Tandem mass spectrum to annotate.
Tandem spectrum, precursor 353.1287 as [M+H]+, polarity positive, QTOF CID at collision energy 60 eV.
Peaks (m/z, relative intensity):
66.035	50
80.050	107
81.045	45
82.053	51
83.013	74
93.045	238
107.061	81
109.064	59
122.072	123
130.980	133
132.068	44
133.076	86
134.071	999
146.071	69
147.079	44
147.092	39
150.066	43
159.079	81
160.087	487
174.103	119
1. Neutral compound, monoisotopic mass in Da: 352.1205
2. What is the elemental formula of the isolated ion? C15H21N4O4S+
3. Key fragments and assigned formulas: 174.103 C10H12N3+; 160.087 C9H10N3+; 134.071 C7H8N3+; 133.076 C8H9N2+; 130.980 C4H3O3S+; 122.072 C6H8N3+; 93.045 C5H5N2+; 80.050 C5H6N+
4. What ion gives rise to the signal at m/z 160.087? C9H10N3+
5. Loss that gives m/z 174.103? C5H9NO4S
6. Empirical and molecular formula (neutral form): C15H20N4O4S
7. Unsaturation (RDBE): 8
8. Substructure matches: methoxy, aniline nitrogen, sulfonamide, pyrrolidine, furan, pyrimidine
9. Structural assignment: COC1CC(CNS(=O)(=O)c2ccco2)N(c2cc(C)ncn2)C1
